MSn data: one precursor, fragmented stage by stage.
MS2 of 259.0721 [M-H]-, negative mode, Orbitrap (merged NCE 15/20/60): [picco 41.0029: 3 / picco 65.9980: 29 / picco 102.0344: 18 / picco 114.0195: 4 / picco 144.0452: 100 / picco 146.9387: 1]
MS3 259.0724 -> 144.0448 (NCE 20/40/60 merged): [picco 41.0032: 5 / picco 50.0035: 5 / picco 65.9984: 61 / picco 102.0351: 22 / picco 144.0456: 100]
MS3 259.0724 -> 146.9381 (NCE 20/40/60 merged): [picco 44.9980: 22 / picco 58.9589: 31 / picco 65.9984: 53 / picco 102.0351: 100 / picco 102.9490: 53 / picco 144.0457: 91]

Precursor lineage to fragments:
C13H11N2O4- -(C4H5NO3)-> C9H6NO-
{"formula": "C13H12N2O4", "smiles": "CC(NC(=O)c1cc(-c2ccccc2)on1)C(=O)O", "name": "(5-Phenylisoxazole-3-carbonyl)-L-alanine"}
